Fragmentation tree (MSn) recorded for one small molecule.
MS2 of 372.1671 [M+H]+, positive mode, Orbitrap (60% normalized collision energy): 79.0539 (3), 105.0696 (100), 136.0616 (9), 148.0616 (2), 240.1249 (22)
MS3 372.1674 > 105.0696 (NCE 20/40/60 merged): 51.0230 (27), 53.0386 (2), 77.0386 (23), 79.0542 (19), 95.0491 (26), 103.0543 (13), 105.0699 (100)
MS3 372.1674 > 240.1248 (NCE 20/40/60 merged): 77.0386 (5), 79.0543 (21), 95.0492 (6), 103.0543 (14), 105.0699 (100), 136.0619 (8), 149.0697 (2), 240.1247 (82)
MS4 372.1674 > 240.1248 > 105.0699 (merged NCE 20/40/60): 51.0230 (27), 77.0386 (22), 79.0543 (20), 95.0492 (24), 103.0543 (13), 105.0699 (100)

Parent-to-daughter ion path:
C18H22N5O4+ -(C10H13N5O4)-> C8H9+
C18H22N5O4+ -(C5H8O4)-> C13H14N5+ -(C5H5N5)-> C8H9+
1. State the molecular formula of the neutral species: C18H21N5O4
2. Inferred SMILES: OCC1OC(n2cnc3c(NCCc4ccccc4)ncnc32)C(O)C1O
